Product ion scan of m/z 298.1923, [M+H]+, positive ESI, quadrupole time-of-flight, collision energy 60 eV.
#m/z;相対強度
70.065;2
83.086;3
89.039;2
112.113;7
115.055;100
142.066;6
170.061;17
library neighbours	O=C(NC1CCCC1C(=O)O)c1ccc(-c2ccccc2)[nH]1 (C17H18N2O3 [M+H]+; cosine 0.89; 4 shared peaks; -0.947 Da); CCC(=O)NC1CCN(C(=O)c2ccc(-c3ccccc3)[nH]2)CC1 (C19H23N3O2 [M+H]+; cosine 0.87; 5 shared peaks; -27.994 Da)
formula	C18H23N3O
fragments	170.061 C11H8NO+, 142.066 C10H8N+, 112.113 C7H14N+
rdbe	9
groups	amide, primary amine, benzene ring, piperidine
name	1-[4-methyl-1-(5-phenyl-1H-pyrrole-2-carbonyl)piperidin-2-yl]methanamine
smiles	CC1CCN(C(=O)c2ccc(-c3ccccc3)[nH]2)C(CN)C1
